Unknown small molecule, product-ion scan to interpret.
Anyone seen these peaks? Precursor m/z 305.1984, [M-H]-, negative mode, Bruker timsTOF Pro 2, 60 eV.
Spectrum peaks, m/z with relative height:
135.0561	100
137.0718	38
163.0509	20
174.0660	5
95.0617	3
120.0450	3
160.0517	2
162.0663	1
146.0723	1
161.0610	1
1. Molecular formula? C16H26N4O2
2. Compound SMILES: Cc1nc(C)c(CC(=O)NC(C)CN2CCCCC2)c(=O)[nH]1
